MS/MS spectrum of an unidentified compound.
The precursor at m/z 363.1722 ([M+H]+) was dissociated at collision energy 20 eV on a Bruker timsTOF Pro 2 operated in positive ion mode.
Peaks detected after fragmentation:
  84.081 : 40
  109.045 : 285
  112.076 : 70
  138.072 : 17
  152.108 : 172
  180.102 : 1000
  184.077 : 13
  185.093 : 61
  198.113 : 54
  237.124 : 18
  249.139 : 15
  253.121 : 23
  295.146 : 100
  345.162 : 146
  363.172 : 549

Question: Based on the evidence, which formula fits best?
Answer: C19H23FN2O4
Question: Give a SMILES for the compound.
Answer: O=C(O)CN(Cc1ccc(F)cc1)C(=O)C1CCCN(C(=O)C2CC2)C1
